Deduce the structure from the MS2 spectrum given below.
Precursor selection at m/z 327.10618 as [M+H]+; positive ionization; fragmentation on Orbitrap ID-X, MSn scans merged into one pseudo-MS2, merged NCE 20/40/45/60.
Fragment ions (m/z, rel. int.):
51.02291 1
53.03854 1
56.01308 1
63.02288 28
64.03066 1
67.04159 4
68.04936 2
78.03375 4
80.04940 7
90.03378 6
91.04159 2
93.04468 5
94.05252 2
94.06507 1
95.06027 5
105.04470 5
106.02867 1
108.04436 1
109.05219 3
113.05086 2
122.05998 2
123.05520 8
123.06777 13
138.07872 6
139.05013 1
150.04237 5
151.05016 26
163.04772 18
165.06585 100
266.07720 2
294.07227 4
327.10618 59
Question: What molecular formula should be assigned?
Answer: C14H13F3N4O2
Question: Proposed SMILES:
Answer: COc1cc(CNC(=O)c2cc(C(F)(F)F)nc(C)n2)ccn1
